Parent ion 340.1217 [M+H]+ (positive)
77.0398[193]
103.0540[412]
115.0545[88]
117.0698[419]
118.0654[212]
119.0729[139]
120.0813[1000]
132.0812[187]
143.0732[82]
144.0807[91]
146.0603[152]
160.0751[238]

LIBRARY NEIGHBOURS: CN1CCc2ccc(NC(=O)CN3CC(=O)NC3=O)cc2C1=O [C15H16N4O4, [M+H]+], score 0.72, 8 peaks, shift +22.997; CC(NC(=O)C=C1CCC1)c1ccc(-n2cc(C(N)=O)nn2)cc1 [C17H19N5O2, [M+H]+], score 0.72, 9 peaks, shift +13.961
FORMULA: C16H21NO5S
PRECURSOR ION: C16H22NO5S+
FRAGMENTS: 160.0751 C10H10NO+, 146.0603 C9H8NO+, 132.0812 C9H10N+, 120.0813 C8H10N+, 118.0654 C8H8N+, 117.0698 C9H9+, 103.0540 C8H7+, 77.0398 C6H5+
RDBE: 7
SMILES: CC(C(=O)O)c1cccc(NC(=O)CS(=O)(=O)C2CCCC2)c1
INSTRUMENT: Bruker timsTOF Pro 2
COLLISION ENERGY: 60 eV
CCS: 182.2
